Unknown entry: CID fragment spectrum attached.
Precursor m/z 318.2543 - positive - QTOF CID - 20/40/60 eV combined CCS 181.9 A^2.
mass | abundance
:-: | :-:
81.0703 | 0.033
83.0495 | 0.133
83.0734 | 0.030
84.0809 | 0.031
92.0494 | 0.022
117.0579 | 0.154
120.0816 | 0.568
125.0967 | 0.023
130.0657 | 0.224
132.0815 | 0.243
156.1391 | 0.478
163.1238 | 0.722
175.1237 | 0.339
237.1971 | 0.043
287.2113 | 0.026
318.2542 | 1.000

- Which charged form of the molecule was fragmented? [M+H]+
- Proposed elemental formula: C19H31N3O
- Substructures: secondary amine; tertiary amine; pyridine; pyrrolidine
- Output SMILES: CC(CC1CCOCC1)NCC1CCN(C)C1c1cccnc1
